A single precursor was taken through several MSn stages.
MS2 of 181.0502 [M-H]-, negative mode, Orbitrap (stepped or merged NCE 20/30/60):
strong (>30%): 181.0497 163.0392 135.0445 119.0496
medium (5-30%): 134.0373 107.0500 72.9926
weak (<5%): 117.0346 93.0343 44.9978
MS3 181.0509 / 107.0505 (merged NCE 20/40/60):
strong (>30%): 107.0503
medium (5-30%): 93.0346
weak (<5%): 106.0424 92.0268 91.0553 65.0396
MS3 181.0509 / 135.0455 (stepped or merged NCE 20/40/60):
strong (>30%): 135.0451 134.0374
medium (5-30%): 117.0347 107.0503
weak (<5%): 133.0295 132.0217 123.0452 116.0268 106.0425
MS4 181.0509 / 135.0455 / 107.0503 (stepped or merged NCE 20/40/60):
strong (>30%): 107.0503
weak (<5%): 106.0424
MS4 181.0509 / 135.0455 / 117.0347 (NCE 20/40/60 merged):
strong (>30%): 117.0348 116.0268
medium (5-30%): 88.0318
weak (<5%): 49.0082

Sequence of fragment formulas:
C9H9O4-, minus C2H2O3 gives C7H7O-
C9H9O4-, minus CH2O2 gives C8H7O2-, minus CO gives C7H7O-
C9H9O4-, minus CH2O2 gives C8H7O2-, minus H2O gives C8H5O-
FORMULA	C9H10O4
SMILES	O=C(O)C(O)Cc1ccc(O)cc1
NAME	(+-)-3-(4-Hydroxyphenyl)lactic acid
